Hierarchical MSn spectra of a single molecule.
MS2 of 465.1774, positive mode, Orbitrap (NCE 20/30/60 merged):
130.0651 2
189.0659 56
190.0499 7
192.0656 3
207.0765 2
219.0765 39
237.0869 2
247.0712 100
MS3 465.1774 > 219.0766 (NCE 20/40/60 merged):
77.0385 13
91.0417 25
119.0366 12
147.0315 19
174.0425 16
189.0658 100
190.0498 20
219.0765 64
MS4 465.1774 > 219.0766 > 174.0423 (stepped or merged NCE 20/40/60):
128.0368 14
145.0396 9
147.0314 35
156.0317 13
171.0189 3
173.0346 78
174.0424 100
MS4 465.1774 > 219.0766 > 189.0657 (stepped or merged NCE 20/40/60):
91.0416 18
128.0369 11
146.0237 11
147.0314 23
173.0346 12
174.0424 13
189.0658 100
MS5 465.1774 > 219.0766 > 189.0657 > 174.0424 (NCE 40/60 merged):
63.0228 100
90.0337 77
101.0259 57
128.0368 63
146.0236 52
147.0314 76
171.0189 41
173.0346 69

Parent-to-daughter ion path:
C24H25N4O6+ -(C13H14N2O3)-> C11H11N2O3+ -(C2H5O)-> C9H6N2O2+
C24H25N4O6+ -(C13H14N2O3)-> C11H11N2O3+ -(CH2O)-> C10H9N2O2+ -(CH3)-> C9H6N2O2+
Which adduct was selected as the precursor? [M+H]+
Neutral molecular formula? C24H24N4O6
Identify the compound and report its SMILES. COC(=O)C(Cc1c[nH]c2ccccc12)NC(=O)Cn1cnc2cc(OC)c(OC)cc2c1=O
